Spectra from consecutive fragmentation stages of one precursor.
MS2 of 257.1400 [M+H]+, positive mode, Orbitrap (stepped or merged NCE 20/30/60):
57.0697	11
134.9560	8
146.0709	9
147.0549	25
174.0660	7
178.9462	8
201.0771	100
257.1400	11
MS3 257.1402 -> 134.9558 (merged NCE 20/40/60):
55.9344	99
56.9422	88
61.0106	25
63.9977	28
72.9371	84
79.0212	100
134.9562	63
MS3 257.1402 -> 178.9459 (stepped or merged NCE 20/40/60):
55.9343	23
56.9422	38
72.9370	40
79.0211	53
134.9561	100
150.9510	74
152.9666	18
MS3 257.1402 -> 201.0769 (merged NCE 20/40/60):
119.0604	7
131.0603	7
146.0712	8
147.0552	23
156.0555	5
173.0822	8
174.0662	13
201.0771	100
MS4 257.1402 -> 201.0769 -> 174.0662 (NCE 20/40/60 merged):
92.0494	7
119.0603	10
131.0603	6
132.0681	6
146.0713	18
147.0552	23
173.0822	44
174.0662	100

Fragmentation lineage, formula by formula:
C14H17N4O+ -(C4H8)-> C10H9N4O+ -(CHN)-> C9H8N3O+
Give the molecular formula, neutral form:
C14H16N4O
Please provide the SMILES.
CC(C)(C)n1cc(-c2cccc3[nH]c(=O)[nH]c23)cn1
Proposed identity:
4-(1-tert-butyl-1H-pyrazol-4-yl)-2,3-dihydro-1H-1,3-benzodiazol-2-one
